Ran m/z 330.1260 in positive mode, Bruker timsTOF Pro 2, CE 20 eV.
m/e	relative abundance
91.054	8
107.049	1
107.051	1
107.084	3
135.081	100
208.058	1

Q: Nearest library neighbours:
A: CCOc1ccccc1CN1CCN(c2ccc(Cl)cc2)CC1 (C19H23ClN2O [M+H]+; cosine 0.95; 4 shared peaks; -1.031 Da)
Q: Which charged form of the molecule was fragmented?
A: [M+H]+
Q: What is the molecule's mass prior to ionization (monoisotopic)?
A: 329.1198
Q: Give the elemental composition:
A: C17H19N3O2S
Q: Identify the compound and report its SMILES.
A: CCOc1ccccc1CSCCn1nc2ccccn2c1=O
